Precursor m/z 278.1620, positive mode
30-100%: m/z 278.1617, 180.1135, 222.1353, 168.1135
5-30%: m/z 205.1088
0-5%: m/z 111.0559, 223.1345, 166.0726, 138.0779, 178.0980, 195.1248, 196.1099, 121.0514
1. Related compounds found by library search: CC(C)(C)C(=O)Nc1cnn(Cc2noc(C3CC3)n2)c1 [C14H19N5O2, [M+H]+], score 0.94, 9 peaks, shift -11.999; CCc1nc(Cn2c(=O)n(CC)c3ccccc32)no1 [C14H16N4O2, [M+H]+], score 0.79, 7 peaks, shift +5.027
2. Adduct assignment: [M+H]+
3. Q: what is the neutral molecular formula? C13H19N5O2
4. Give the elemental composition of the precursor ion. C13H20N5O2+
5. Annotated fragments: 222.1353 C10H16N5O+, 180.1135 C9H14N3O+, 168.1135 C8H14N3O+, 111.0559 C5H7N2O+
6. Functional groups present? amide; pyrazole
7. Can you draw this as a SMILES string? CCc1nc(Cn2cc(NC(=O)C(C)(C)C)cn2)no1
8. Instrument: Bruker timsTOF Pro 2
9. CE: 20 eV
10. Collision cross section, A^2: 174.3
